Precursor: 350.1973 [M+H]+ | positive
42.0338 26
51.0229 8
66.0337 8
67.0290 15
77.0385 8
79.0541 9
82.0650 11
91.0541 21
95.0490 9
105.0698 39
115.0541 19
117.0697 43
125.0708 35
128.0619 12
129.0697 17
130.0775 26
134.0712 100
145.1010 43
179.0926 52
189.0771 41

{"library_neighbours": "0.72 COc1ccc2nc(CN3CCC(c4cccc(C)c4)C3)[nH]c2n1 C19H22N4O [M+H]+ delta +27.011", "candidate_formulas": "C16H28FNO6 (-0.1 ppm), C12H24F5N5O (-0.2 ppm), C20H23N5O (-0.7 ppm), C19H27NO5 (+3.2 ppm); 14 CHNOPSFCl formulas within 5 ppm", "formula": "C20H23N5O", "precursor_ion": "C20H24N5O+", "fragments": "189.0771 C9H9N4O+, 145.1010 C11H13+, 117.0697 C9H9+, 105.0698 C8H9+, 42.0338 C2H4N+", "smiles": "Cc1cc(C)n2nc(CC(=O)N3CCCC3c3ccccc3C)nc2n1", "instrument": "Orbitrap ID-X, MSn scans merged into one pseudo-MS2", "collision_energy": "NCE 20/40/45/60 merged"}
